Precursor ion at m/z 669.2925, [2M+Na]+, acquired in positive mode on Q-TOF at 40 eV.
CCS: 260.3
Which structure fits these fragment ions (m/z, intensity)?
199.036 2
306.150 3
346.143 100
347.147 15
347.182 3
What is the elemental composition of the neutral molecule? C20H21NO3. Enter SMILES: CCC1c2ccccc2CN1C(=O)CCc1ccccc1C(=O)O.
